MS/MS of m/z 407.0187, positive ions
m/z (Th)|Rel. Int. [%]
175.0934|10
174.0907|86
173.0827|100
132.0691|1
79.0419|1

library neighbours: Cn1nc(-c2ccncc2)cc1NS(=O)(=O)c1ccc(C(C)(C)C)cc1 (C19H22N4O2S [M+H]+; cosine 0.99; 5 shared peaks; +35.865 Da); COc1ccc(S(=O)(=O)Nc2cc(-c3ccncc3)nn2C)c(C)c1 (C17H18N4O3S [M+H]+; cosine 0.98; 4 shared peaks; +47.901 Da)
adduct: [M+H]+
neutral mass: 406.0099
formula: C16H15BrN4O2S
precursor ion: C16H16BrN4O2S+
fragments: 173.0827 C9H9N4+
smiles: c1(NS(=O)(=O)c2ccc(Br)c(C)c2)cc(-c2ccncc2)nn1C
name: 4-bromo-3-methyl-N-[1-methyl-3-(pyridin-4-yl)-1H-pyrazol-5-yl]benzene-1-sulfonamide
instrument: Bruker timsTOF Pro 2
collision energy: 40 eV
ccs: 191.7
